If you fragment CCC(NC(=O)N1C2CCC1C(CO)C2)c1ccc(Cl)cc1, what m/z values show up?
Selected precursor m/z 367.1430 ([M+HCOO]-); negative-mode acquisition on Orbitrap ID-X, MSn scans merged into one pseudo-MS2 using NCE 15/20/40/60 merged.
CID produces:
over 30% | 44.9977
5 to 30% | 54.0348 [C3H4N-], 66.0348 [C4H4N-], 124.0768 [C7H10NO-], 126.0925 [C7H12NO-], 194.0378 [C10H9ClNO-], 321.1366 [C17H22ClN2O2-], 367.1428
